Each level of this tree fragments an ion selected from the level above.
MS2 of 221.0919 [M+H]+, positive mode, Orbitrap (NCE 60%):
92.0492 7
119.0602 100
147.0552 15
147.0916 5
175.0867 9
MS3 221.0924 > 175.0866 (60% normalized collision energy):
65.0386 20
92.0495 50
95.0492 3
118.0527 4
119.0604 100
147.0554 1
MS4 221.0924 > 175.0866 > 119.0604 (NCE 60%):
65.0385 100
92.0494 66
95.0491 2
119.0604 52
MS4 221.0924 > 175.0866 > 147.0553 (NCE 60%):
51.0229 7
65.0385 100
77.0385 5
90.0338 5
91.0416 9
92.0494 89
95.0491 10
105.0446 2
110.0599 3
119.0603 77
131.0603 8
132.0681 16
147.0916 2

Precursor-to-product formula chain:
C11H13N2O3+ -(CH2O2)-> C10H11N2O+ -(C3H4O)-> C7H7N2+
C11H13N2O3+ -(CH2O2)-> C10H11N2O+ -(C2H4)-> C8H7N2O+
formula: C11H12N2O3
smiles: CCn1c(=O)n(CC(=O)O)c2ccccc21
